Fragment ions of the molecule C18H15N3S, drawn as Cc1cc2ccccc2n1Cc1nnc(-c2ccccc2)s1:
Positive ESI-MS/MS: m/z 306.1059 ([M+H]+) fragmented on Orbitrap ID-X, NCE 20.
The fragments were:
peak_mz	I	Ion
130.065	44	C9H8N+
131.073	25	C9H9N+
144.081	734	C10H10N+
163.032	44	C8H7N2S+
175.032	124	C9H7N2S+
221.037	24
306.106	999	C18H16N3S+
